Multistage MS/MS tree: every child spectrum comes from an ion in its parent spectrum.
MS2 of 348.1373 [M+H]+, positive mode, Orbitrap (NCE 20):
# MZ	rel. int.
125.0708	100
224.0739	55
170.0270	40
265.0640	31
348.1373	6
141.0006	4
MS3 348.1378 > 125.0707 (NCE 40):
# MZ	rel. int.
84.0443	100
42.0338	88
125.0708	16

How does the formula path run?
C17H22N3O3S+ -(C11H13NO2S)-> C6H9N2O+
1. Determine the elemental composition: C17H21N3O3S
2. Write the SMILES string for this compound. Cc1cc(OC2CCN(S(=O)(=O)c3ccccc3)CC2)nc(C)n1
